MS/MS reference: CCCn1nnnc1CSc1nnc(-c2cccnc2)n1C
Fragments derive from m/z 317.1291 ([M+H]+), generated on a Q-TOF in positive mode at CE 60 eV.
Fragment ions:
105.0450 100
78.0338 83 C5H4N+
191.0380 44 C8H7N4S+
134.0700 16
133.0650 16
119.0593 16
119.0623 14
